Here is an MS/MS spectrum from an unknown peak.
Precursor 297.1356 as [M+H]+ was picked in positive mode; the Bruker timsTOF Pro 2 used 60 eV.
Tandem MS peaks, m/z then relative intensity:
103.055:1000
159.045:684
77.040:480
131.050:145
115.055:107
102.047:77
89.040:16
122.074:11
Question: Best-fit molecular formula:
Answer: C16H16N4O2
Question: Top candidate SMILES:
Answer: Cc1c(C(=O)NCc2nncn2C2CC2)oc2ccccc12
Question: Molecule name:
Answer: N-[(4-cyclopropyl-4H-1,2,4-triazol-3-yl)methyl]-3-methyl-1-benzofuran-2-carboxamide
